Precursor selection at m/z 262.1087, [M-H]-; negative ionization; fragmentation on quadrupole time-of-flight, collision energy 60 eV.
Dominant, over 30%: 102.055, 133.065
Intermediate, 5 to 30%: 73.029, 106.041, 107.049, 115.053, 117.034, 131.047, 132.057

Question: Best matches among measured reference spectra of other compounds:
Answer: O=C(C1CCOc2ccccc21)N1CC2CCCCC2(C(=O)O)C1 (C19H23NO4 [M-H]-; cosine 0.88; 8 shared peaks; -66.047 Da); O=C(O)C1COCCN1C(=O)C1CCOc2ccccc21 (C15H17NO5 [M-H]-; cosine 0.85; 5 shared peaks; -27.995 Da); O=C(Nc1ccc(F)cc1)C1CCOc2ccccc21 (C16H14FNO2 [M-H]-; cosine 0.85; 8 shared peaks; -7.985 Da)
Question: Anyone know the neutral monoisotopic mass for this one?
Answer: 263.1158
Question: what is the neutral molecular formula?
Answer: C14H17NO4
Question: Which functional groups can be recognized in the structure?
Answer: carboxylic acid, amide, benzene ring
Question: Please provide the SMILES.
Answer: CC(CNC(=O)C1CCOc2ccccc21)C(=O)O
